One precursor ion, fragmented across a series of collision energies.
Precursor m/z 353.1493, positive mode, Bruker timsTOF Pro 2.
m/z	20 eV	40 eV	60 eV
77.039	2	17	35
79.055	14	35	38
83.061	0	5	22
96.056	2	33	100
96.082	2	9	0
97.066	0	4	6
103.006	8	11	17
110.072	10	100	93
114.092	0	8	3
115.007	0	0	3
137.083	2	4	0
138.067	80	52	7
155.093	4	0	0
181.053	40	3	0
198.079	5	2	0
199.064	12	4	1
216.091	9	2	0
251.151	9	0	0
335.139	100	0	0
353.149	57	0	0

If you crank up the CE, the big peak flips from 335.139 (C15H20ClN6O+) to 96.056 (C4H6N3+).
Q: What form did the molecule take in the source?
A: [M+H]+
Q: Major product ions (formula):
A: 335.139 C15H20ClN6O+; 199.064 C9H12ClN2O+; 181.053 C9H10ClN2+; 138.067 C6H8N3O+; 110.072 C5H8N3+; 103.006 C3H4ClN2+; 96.056 C4H6N3+; 83.061 C4H7N2+
Q: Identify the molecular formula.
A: C15H21ClN6O2
Q: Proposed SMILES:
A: Cn1ncc(CCC(=O)NC2CC(Cn3cc(Cl)cn3)CC2O)n1
